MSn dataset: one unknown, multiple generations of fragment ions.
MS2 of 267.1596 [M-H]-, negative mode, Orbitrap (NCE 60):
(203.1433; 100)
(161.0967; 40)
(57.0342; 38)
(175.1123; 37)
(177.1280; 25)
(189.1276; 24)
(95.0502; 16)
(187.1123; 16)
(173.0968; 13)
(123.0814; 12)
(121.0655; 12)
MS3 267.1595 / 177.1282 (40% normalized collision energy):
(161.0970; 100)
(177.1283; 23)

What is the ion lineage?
C15H23O4-, minus C3H6O3 gives C12H17O-
Q: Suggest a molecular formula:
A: C15H24O4
Q: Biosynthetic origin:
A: Terpenoids; Sesquiterpenoids
Q: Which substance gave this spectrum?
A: 3alpha-hydroxyilicic acid
Q: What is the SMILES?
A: OC1CCC2(C)CCC(C(=C)C(=O)O)CC2C1(C)O
